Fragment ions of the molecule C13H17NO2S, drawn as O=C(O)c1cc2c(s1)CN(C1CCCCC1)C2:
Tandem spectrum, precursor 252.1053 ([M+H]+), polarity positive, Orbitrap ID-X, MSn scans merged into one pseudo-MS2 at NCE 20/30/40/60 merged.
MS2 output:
252.106 136 C13H18NO2S+
170.027 143 C7H8NO2S+
155.016 943 C7H7O2S+
143.016 111 C6H7O2S+
127.021 999 C6H7OS+
125.006 247 C6H5OS+
111.026 441 C6H7S+
110.018 104 C6H6S+
109.011 535 C6H5S+
99.026 597 C5H7S+
98.096 262 C6H12N+
67.054 165 C5H7+
65.039 326 C5H5+
55.054 190 C4H7+
53.039 149 C4H5+
44.979 168
